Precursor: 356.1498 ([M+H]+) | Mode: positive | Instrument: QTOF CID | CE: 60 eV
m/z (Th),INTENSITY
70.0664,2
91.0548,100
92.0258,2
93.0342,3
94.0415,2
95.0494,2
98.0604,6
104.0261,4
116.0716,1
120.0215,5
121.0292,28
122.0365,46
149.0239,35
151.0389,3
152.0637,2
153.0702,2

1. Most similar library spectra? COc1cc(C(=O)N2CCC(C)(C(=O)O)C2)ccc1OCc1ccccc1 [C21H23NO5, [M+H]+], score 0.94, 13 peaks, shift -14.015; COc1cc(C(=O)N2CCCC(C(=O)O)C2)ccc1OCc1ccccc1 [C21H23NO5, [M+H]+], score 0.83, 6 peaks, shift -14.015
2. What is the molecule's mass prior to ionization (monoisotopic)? 355.1420
3. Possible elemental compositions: C13H21N7O3S (-0.4 ppm), C12H23ClFN5O4 (+0.7 ppm), C20H21NO5 (+1.6 ppm), C13H18FN7O4 (+5.9 ppm); 64 CHNOPSFCl formulas within 10 ppm
4. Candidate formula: C20H21NO5
5. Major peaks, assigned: 151.0389 C8H7O3+; 149.0239 C8H5O3+; 122.0365 C7H6O2+; 121.0292 C7H5O2+; 120.0215 C7H4O2+; 104.0261 C7H4O+; 98.0604 C5H8NO+; 91.0548 C7H7+
6. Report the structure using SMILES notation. COc1cc(C(=O)N2CCC(C(=O)O)C2)ccc1OCc1ccccc1
7. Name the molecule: 1-[4-(benzyloxy)-3-methoxybenzoyl]pyrrolidine-3-carboxylic acid
